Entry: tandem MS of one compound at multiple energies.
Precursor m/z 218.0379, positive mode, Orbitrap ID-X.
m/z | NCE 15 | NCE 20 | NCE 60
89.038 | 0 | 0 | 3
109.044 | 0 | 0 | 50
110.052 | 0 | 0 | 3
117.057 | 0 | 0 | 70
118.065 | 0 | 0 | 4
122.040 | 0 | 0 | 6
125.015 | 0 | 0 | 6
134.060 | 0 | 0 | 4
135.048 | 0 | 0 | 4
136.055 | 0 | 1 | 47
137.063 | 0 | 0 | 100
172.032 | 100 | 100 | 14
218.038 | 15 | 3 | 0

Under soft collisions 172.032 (C8H8ClFN+) leads; under hard collisions 137.063 (C8H8FN+) leads.
{"adduct": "[M+H]+", "fragments": "172.032 C8H8ClFN+, 137.063 C8H8FN+, 136.055 C8H7FN+, 117.057 C8H7N+, 109.044 C7H6F+", "formula": "C9H9ClFNO2", "smiles": "NC(Cc1c(F)cccc1Cl)C(=O)O", "name": "2-CHLORO-6-FLUORO-DL-PHENYLALANINE"}
